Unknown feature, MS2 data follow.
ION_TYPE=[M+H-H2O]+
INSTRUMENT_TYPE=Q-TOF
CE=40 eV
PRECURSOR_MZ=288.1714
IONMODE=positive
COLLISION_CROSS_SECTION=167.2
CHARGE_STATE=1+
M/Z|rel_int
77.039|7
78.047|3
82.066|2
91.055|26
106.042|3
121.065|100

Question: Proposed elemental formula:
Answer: C16H23N3O3
Question: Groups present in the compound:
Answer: amide, secondary amine, benzene ring, morpholine
Question: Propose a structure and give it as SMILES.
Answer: CNC(=O)c1cccc(CCNC(=O)C2NCCOC2C)c1
Question: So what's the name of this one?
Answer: (2R,3S)-2-methyl-N-{2-[3-(methylcarbamoyl)phenyl]ethyl}morpholine-3-carboxamide
